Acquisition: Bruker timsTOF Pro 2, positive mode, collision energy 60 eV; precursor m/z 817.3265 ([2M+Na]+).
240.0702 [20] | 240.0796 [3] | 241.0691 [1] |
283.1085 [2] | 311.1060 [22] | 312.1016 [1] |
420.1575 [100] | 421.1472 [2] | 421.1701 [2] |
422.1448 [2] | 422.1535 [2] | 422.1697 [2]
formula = C18H27N3O5S
smiles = C(=O)(c1ccc(S(=O)(=O)N(CC)CC)cc1)N(C)CC(=O)N1CCOCC1
